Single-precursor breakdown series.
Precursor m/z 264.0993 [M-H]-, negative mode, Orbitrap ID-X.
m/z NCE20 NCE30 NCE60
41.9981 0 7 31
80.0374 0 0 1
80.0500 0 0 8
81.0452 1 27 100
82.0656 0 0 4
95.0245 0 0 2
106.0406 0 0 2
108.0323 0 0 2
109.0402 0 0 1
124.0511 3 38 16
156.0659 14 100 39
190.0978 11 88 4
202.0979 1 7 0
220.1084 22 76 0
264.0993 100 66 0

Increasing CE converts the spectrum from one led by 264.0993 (C12H14N3O4-) to one led by 81.0452 (C4H5N2-).
1. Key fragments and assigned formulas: 220.1084 C11H14N3O2-, 190.0978 C10H12N3O-, 156.0659 C7H10NO3-, 124.0511 C5H6N3O-, 81.0452 C4H5N2-, 41.9981 CNO-
2. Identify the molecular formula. C12H15N3O4
3. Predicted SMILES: Cc1nc(C(=O)N2CC3COCC3(C(=O)O)C2)c[nH]1
4. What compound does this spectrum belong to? rac-(3aR,6aR)-5-(2-methyl-1H-imidazole-4-carbonyl)-hexahydro-1H-furo[3,4-c]pyrrole-3a-carboxylic acid
